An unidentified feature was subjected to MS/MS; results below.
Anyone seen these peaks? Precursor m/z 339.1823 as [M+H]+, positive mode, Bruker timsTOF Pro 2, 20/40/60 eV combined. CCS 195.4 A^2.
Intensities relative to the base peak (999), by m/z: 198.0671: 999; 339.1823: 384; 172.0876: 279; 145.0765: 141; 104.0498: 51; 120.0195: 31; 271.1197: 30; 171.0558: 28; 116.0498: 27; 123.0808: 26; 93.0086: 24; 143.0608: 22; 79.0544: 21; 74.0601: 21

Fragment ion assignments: 271.1197 C14H15N4O2+; 198.0671 C11H8N3O+; 172.0876 C10H10N3+; 145.0765 C9H9N2+; 120.0195 C5H2N3O+; 104.0498 C7H6N+. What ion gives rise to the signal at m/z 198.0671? C11H8N3O+. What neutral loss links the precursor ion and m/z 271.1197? C5H8. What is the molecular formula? C19H22N4O2. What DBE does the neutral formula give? 11. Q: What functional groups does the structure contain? urea; benzene ring; pyrimidine. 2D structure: O=C(Nc1cnc(-c2ccccc2)nc1)NC1CCOC(C2CC2)C1. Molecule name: 3-(2-cyclopropyloxan-4-yl)-1-(2-phenylpyrimidin-5-yl)urea.
